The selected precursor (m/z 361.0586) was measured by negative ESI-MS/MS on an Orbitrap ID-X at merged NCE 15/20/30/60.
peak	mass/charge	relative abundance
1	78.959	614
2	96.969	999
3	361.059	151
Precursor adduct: [M-H]-
Computed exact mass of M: 362.0668
Formulas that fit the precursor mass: C12H24Cl2N2O2S2 (+0.7 ppm), C16H15N2O6P (-2.5 ppm), C21H15ClN2S (+3.9 ppm); 69 CHNOPSFCl formulas within 5 ppm
Which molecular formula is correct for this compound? C16H15N2O6P
Fragmentation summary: 96.969 H2O4P-; 78.959 O3P-
Structural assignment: O=C1NC(c2ccccc2)(c2ccccc2)C(=O)N1COP(=O)(O)O
Compound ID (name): Fosphenytoin
